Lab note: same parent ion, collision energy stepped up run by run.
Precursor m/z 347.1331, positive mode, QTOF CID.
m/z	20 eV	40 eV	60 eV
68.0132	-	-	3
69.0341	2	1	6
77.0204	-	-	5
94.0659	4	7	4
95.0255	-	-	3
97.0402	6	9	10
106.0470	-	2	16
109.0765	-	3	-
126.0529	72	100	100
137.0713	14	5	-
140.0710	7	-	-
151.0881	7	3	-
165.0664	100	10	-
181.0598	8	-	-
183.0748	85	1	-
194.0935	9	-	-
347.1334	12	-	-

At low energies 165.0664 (C8H9N2O2+) dominates the spectrum; 126.0529 (C4H7F3N+) does so at high energies.
Adduct: [M+H]+
Fragments: 183.0748 C6H10F3N2O+, 165.0664 C8H9N2O2+, 137.0713 C7H9N2O+, 126.0529 C4H7F3N+, 106.0470 C4H6F2N+
Formula: C14H17F3N4O3
Smiles: Cc1noc(C2CC2)c1NC(=O)N1CC(=O)N(CCC(F)(F)F)C1
Name: N-(5-cyclopropyl-3-methyl-1,2-oxazol-4-yl)-4-oxo-3-(3,3,3-trifluoropropyl)imidazolidine-1-carboxamide
